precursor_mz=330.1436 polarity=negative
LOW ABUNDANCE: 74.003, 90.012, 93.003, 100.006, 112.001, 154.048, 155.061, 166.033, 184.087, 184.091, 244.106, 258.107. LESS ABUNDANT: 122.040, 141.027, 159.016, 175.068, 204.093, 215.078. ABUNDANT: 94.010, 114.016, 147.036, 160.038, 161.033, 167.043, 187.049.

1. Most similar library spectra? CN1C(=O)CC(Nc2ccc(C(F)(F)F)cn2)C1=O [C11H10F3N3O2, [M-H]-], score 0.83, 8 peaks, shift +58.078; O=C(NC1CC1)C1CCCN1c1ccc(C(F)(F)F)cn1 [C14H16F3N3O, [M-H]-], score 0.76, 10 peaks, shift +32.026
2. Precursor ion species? [M-H]-
3. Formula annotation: C15H20F3N3O2
4. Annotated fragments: 215.078 C10H10F3N2-; 204.093 C11H11FN3-; 187.049 C8H6F3N2-; 175.068 C10H8FN2-; 167.043 C8H5F2N2-; 161.033 C6H4F3N2-; 160.038 C7H5F3N-; 147.036 C8H4FN2-
5. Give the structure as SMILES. COCCC(=O)N1CCC(Nc2ccc(C(F)(F)F)cn2)CC1
6. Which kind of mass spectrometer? Bruker timsTOF Pro 2
7. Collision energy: 60 eV
8. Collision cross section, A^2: 180.2
